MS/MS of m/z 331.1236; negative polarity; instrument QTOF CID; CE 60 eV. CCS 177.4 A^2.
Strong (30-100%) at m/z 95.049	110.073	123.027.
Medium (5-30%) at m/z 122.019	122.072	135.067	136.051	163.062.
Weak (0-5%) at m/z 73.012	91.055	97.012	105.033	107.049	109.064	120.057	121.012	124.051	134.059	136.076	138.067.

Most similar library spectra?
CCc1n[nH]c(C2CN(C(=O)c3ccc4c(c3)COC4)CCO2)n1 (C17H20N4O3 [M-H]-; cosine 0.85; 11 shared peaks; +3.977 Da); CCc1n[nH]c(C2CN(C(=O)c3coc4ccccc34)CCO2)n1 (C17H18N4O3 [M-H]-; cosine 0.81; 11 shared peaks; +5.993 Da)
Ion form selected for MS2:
[M-H]-
State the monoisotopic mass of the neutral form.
332.1307
Which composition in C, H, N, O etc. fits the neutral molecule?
C16H20N4O2S
Formula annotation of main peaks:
123.027 C7H7S-, 122.019 C7H6S-, 110.073 C5H8N3-
Functional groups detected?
amide; morpholine; thiophene
Structural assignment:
CCc1n[nH]c(C2CN(C(=O)c3sccc3C3CC3)CCO2)n1
